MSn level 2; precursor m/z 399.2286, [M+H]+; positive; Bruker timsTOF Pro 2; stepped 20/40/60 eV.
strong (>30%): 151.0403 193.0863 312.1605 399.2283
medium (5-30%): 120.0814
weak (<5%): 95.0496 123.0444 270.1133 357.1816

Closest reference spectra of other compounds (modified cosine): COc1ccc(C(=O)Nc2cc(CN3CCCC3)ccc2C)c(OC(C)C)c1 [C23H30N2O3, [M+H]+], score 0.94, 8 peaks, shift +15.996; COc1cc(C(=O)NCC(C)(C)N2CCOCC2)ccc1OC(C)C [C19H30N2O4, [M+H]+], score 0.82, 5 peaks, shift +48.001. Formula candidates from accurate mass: C23H30N2O4 (+1.9 ppm), C22H35ClO4 (-2.7 ppm), C23H33ClF2O (+6.3 ppm), C19H26N8O2 (+8.7 ppm); 67 CHNOPSFCl formulas within 10 ppm. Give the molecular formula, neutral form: C23H30N2O4. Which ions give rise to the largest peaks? 312.1605 C19H22NO3+, 193.0863 C11H13O3+, 151.0403 C8H7O3+. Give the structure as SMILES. COc1ccc(C(=O)Nc2cc(CN3CCOCC3)ccc2C)c(OC(C)C)c1.
